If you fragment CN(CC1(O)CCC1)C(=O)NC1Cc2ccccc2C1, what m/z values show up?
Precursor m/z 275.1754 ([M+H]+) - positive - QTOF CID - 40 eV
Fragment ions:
Major [>30%]: 98.097 [C6H12N+]. Moderate [5-30%]: 67.055 [C5H7+]	70.066 [C4H8N+]	115.055 [C9H7+]	116.108 [C6H14NO+]	117.071 [C9H9+]. Minor [<5%]: 83.073 [C5H9N+]	91.055 [C7H7+].
